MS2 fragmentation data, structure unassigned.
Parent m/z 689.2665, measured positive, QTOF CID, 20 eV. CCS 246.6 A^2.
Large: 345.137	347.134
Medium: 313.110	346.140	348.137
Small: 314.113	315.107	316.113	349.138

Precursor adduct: [2M+H]+
Provide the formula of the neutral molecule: C19H21ClN2O2
Suggested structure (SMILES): O(C)Cc1cccc(NC2CCCN(c3ccccc3Cl)C2=O)c1
Title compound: 1-(2-chlorophenyl)-3-{[3-(methoxymethyl)phenyl]amino}piperidin-2-one
